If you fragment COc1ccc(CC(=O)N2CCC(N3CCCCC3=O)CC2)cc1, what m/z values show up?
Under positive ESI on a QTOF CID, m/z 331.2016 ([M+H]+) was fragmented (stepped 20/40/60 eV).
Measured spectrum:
strong (>30%): 121.065 183.150 331.202
medium (5-30%): 84.081 100.076 166.123
weak (<5%): 77.039 91.055 232.135
Ion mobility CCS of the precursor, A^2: 181.4
